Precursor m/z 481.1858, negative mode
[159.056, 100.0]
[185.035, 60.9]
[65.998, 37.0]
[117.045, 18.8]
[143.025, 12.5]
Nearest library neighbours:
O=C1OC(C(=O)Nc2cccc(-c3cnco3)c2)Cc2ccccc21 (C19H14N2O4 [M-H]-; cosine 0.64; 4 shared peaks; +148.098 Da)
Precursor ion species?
[M+Cl]-
Candidate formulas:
C22H30N4O6 (-0.3 ppm), C17H30F4N4O5 (+2.6 ppm), C21H34O10 (+2.7 ppm); 72 CHNOPSFCl formulas within 5 ppm
MolecularFormula:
C22H30N4O6
Formula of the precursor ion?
C22H30ClN4O6-
Candidate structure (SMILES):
CC(C)(C)OC(=O)Nc1ccc(-c2cc(C(=O)NCCCCCCC(=O)NO)no2)cc1
Which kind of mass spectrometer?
Orbitrap ID-X
Energy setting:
60% (normalized)
